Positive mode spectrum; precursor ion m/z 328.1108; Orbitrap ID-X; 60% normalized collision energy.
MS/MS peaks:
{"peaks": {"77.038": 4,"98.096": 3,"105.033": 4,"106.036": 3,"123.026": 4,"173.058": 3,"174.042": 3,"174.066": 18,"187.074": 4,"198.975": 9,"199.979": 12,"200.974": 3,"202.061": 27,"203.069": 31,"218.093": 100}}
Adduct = [M+H]+
Neutral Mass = 327.1041
Precursor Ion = C17H18N3O2S+
Formula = C17H17N3O2S
Smiles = COc1cc2ncnc(N3CCc4sccc4C3)c2cc1OC
